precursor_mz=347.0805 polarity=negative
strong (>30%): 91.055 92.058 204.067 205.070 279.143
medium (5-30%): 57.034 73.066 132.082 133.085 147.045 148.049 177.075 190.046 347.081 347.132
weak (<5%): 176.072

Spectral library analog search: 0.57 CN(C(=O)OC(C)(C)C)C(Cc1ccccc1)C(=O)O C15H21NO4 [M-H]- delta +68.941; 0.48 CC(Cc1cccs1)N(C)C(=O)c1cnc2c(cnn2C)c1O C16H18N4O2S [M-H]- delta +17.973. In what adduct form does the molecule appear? [M+Cl]-. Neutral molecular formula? C12H17ClN6O2. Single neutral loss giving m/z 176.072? C2H7Cl2N5. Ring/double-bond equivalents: 7. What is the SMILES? CCOc1cc(CNn2nnnc2N)cc(Cl)c1OCC. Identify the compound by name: N~1~-(3-chloro-4,5-diethoxybenzyl)-1H-tetrazole-1,5-diamine. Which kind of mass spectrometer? Orbitrap ID-X, MSn scans merged into one pseudo-MS2. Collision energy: stepped or merged NCE 15/20/40/60.
